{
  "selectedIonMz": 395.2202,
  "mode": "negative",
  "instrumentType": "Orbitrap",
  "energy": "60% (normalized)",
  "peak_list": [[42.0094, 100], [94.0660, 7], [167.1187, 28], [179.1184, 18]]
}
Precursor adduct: [M-H]-
Candidate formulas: C21H28N6O2 (+0.3 ppm), C13H29F5N6O2 (+0.7 ppm), C21H36N2OS2 (+1.4 ppm), C19H41O2PS2 (-2.7 ppm), C26H33FS (-3.1 ppm); 29 CHNOPSFCl formulas within 5 ppm
State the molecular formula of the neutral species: C21H28N6O2
Top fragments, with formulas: 179.1184 C10H15N2O-, 167.1187 C9H15N2O-, 94.0660 C6H8N-
Precursor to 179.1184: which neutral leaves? C11H12N4O
Top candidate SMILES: O=C(NC1CCN(C(=O)CCc2ccccc2)CC1)C1CCc2nnnn2CC1
